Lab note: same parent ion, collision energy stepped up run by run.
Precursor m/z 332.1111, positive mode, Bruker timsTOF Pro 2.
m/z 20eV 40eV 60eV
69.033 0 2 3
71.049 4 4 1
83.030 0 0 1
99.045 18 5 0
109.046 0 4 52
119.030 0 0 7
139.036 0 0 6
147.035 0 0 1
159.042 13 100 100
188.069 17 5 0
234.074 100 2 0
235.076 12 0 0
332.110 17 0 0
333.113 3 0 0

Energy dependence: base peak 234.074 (C10H11F3NO2+) at low CE -> 159.042 (C8H6F3+) at high CE.
Q: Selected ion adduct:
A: [M+H]+
Q: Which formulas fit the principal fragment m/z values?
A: 234.074 C10H11F3NO2+; 188.069 C9H9F3N+; 159.042 C8H6F3+; 99.045 C5H7O2+
Q: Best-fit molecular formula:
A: C15H16F3NO4
Q: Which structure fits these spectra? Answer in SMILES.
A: O=C(O)CN(Cc1ccc(C(F)(F)F)cc1)C(=O)C1CCOC1
